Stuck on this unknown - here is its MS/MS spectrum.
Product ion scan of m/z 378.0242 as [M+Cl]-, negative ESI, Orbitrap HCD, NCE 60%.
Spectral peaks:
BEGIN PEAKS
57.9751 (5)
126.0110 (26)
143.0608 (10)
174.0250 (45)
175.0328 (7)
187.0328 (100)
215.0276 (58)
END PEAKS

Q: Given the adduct [M+Cl]-, what is the neutral mass? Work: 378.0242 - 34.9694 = 343.0548 Da.
Mass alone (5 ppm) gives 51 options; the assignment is C17H14ClN3OS, error +0.5 ppm, RDBE 12.
Fragment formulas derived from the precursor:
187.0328 C10H7N2S-, loss of C7H7Cl2NO
175.0328 C9H7N2S-, loss of C8H7Cl2NO
174.0250 C9H6N2S-, loss of C8H8Cl2NO
143.0608 C9H7N2-, loss of C8H7Cl2NOS
126.0110 C6H5ClN-, loss of C11H9ClN2OS
57.9751 CNS-, loss of C16H14Cl2N2O
Substructure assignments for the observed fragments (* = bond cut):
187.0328 *CSc1ncc(-c2ccccc2)[nH]1
175.0328 *Sc1ncc(-c2ccccc2)[nH]1
174.0250 *Sc1ncc(-c2ccccc2)[nH]1
143.0608 *c1ncc(-c2ccccc2)[nH]1
Pretty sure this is c1ccc(-c2cnc(SCC(=O)Nc3cccc(Cl)c3)[nH]2)cc1 - formula checks out as C17H14ClN3OS.
